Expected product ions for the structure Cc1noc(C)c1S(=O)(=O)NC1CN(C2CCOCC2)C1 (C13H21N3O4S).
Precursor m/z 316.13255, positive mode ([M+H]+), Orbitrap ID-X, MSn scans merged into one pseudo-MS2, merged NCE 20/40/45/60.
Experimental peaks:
"Mass","rel_int","Annotation"
"316.13245","1.000","C13H22N3O4S+"
"70.06487","0.212","C4H8N+"
"67.05393","0.114","C5H7+"
"55.05402","0.085","C4H7+"
"96.08053","0.085","C6H10N+"
"114.09095","0.060","C6H12NO+"
"57.06967","0.058","C4H9+"
"160.00612","0.058","C5H6NO3S+"
"43.01780","0.058","C2H3O+"
"117.99554","0.051","C3H4NO2S+"
"56.04926","0.044","C3H6N+"
"42.03380","0.041","C2H4N+"
"85.06441","0.034","C5H9O+"
"68.04932","0.032","C4H6N+"
"244.07495","0.028","C9H14N3O3S+"
"83.06012","0.024","C4H7N2+"
"41.03849","0.022","C3H5+"
